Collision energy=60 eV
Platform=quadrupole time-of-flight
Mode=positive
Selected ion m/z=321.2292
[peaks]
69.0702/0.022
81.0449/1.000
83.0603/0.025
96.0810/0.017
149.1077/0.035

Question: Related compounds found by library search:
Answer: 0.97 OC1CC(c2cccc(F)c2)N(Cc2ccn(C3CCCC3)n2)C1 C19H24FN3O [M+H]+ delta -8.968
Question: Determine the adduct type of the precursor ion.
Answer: [M+H]+
Question: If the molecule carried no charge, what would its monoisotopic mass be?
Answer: 320.2212
Question: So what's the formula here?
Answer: C17H28N4O2
Question: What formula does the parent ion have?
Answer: C17H29N4O2+
Question: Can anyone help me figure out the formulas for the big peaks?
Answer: 149.1077 C9H13N2+, 81.0449 C4H5N2+
Question: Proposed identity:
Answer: 2-{1-[(1-cyclopentyl-1H-pyrazol-3-yl)methyl]-3-hydroxypiperidin-3-yl}-N-methylacetamide
Question: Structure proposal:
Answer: C1(O)(CC(=O)NC)CCCN(Cc2ccn(C3CCCC3)n2)C1
